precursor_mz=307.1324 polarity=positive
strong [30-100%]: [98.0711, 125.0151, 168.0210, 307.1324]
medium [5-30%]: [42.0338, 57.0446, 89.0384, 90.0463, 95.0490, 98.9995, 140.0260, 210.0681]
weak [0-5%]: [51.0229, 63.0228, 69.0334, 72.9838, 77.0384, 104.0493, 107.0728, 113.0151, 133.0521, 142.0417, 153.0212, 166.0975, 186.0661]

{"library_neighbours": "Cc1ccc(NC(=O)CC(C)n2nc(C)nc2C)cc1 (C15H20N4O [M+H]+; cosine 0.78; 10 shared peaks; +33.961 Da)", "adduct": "[M+H]+", "candidate_formulas": "C15H19ClN4O (+1.3 ppm), C15H27ClS2 (+2.8 ppm), C13H24ClN2O2P (-4.1 ppm); 20 CHNOPSFCl formulas within 5 ppm", "formula": "C15H19ClN4O", "precursor_ion": "C15H20ClN4O+", "fragments": "168.0210 C8H7ClNO+; 140.0260 C7H7ClN+; 125.0151 C7H6Cl+; 98.0711 C4H8N3+; 42.0338 C2H4N+", "diagnostic_ions": "125.0151 = chlorobenzyl", "smiles": "Cc1nc(C)n(C(C)CC(=O)Nc2cc(Cl)ccc2C)n1", "instrument": "Orbitrap ID-X, MSn scans merged into one pseudo-MS2", "collision_energy": "NCE 20/30/40/60 merged"}
